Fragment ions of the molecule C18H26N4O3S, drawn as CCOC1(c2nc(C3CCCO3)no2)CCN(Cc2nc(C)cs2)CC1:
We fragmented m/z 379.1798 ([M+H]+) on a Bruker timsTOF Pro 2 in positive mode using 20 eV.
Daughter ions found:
30-100% | 379.181
5-30% | 333.139 / 309.139 / 280.166 / 239.122 / 210.125 / 193.080 / 141.049
0-5% | 263.097 / 112.022
